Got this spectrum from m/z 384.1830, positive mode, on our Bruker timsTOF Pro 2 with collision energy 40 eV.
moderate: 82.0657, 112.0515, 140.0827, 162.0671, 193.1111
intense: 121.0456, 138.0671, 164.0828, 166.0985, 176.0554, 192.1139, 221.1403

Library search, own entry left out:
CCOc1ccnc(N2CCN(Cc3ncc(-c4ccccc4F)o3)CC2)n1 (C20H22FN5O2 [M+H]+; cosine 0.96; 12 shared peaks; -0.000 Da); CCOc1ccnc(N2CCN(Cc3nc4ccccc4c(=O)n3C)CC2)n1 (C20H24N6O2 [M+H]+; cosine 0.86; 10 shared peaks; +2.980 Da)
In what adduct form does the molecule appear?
[M+H]+
Suggest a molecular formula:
C20H22FN5O2
What's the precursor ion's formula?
C20H23FN5O2+
Top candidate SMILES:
CCOc1ccnc(N2CCN(Cc3ncc(-c4cccc(F)c4)o3)CC2)n1
